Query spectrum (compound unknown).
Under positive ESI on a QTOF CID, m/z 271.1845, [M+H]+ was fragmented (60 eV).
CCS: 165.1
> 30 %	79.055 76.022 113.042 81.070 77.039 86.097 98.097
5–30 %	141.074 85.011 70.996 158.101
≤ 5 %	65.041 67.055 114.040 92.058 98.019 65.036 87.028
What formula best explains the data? C14H26N2OS. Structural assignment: CC(C)CC(N)C(=O)N1CCSC2CCCCC21.
